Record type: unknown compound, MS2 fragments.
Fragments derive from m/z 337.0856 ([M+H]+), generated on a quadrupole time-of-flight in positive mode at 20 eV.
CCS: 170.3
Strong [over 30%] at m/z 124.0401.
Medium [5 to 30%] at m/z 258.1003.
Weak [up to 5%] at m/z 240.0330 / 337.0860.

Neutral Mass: 336.0780
Formula: C15H16N2O5S
Smiles: CCc1ocnc1C(=O)N1CCOc2ccc(S(C)(=O)=O)cc21
